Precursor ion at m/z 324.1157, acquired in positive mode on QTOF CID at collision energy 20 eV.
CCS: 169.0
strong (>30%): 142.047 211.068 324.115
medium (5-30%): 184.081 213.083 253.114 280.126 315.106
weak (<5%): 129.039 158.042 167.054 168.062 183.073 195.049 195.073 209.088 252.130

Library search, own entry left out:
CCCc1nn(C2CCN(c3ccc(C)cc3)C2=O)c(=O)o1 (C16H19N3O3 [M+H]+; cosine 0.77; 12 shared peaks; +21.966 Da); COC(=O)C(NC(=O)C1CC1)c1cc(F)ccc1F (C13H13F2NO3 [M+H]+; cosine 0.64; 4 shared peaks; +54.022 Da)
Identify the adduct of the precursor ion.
[M+H]+
Formula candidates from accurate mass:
C15H15F2N3O3 (+0.9 ppm), C9H17F4N3O5 (-6.2 ppm), C10H18FN5O4S (+6.4 ppm); 56 CHNOPSFCl formulas within 10 ppm
Which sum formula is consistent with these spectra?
C15H15F2N3O3
Formula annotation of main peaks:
280.126 C14H16F2N3O+, 167.054 C9H7F2N+, 142.047 C7H6F2N+
Tentative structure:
CCCc1nn(C2CCN(c3c(F)cccc3F)C2=O)c(=O)o1
Name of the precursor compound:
3-[1-(2,6-difluorophenyl)-2-oxopyrrolidin-3-yl]-5-propyl-2,3-dihydro-1,3,4-oxadiazol-2-one
